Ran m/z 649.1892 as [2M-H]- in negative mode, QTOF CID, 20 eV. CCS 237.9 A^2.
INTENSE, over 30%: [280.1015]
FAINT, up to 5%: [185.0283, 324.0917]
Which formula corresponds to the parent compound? C15H19NO5S. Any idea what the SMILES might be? COc1ccc(S(=O)(=O)N2CC=C(C)CC2)c(CC(=O)O)c1. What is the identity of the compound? 2-{5-methoxy-2-[(4-methyl-1,2,3,6-tetrahydropyridin-1-yl)sulfonyl]phenyl}acetic acid.
